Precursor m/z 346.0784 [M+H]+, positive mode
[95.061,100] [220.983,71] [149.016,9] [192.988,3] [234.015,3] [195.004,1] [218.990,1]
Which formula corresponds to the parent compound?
C17H16ClN3OS
Interpreted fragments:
220.983 C11H6ClOS+; 192.988 C10H6ClS+; 95.061 C5H7N2+
In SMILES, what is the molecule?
CN(Cc1cnn(C)c1)C(=O)c1ccc(-c2ccc(Cl)cc2)s1
Instrument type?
Bruker timsTOF Pro 2
CE:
40 eV
CCS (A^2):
193.5
